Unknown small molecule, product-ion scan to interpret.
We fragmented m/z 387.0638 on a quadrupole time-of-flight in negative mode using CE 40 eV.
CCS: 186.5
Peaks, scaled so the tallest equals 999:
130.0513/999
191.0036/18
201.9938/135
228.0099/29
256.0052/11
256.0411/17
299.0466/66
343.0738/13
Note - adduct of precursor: [M-H]-. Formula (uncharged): C16H15F3N2O4S. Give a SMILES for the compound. O=C(O)C1CN(C(=O)CCc2nc3cc(C(F)(F)F)ccc3s2)CCO1.
